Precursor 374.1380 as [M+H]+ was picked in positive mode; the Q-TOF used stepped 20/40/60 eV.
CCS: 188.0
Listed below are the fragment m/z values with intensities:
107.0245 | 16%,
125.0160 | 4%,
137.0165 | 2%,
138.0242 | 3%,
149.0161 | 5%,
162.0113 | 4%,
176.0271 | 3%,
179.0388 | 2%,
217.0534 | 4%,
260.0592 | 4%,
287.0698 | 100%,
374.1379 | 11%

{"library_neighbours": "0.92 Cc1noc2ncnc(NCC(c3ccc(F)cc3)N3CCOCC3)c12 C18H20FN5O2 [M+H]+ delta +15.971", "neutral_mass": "373.1306", "formula": "C18H20ClN5O2", "fragments": "287.0698 C14H12ClN4O+; 162.0113 C9H5ClN+; 149.0161 C9H6Cl+; 125.0160 C7H6Cl+", "neutral_losses": "C4H9NO (morpholine) to 287.0698", "diagnostic_ions": "125.0160 = chlorobenzyl", "smiles": "c1nc(NCC(c2cccc(Cl)c2)N2CCOCC2)c2c(C)noc2n1"}
